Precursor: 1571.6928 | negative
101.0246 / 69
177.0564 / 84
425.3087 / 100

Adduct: [M-H]-
Neutral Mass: 1572.6984
Formula: C75H112O35
Class: Lipids and lipid-like molecules / Prenol lipids
Np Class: Terpenoids > Triterpenoids
Smiles: COc1ccc(C=CC(=O)OC2C(C)OC(OC(=O)C34CCC(C)(C)CC3C3=CCC5C6(C)CC(O)C(OC7OC(CO)C(O)C(O)C7O)C(C)(C(=O)O)C6CCC5(C)C3(CO)CC4)C(OC3OC(C)C(OC4OCC(OC5OC(CO)C(O)C(O)C5O)C(O)C4O)C(O)C3O)C2OC2OC(C)C(O)C(O)C2O)cc1
Name: Senegin III
Reported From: Polygala senega, Polygala tenuifolia, Polygala sibirica, Polygala fallax
Instrument: Orbitrap ID-X
Collision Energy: 45% (normalized)
